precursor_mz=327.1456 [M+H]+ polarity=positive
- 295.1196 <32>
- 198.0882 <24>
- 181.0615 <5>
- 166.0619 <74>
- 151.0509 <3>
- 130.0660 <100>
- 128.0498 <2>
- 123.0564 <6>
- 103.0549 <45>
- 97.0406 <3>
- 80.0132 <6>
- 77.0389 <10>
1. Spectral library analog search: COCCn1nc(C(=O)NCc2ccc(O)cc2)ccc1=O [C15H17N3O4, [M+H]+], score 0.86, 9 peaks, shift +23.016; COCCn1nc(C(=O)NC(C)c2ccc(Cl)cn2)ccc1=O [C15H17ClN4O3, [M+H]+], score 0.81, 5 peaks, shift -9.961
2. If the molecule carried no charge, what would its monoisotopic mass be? 326.1379
3. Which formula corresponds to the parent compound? C17H18N4O3
4. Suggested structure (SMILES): COCCn1nc(C(=O)NC(C)c2ccc(C#N)cc2)ccc1=O
5. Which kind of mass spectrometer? Bruker timsTOF Pro 2
6. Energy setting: stepped 20/40/60 eV
7. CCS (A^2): 188.1
